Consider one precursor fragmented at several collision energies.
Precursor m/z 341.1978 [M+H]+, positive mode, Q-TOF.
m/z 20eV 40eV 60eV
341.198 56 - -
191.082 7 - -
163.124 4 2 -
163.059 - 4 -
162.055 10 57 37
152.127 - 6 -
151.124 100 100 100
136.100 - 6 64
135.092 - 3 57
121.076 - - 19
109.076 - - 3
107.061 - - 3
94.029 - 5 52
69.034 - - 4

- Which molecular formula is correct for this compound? C19H24N4O2
- Structural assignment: c12nc(C(C)C)n(C)c1CCN(Cc1nc(-c3ccco3)oc1C)C2
